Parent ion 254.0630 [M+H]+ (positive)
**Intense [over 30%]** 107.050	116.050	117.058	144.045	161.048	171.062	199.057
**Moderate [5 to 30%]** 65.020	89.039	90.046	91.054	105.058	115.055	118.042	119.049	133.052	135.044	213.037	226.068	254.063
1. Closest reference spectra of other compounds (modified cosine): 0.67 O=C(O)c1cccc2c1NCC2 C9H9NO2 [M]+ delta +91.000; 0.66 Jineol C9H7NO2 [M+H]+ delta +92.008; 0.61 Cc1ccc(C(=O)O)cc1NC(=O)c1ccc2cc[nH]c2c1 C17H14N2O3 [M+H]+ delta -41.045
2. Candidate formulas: C7H12F5NOS (-1.0 ppm), C12H9F2NO3 (+2.7 ppm), C10H11F4NS (+3.5 ppm), C8H16NO4PS (+7.7 ppm); 19 CHNOPSFCl formulas within 10 ppm
3. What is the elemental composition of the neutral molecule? C12H9F2NO3
4. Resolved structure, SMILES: O=C(OCC(F)F)c1ccc(-c2cnco2)cc1
5. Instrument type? Bruker timsTOF Pro 2
6. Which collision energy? 40 eV
7. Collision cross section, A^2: 163.2
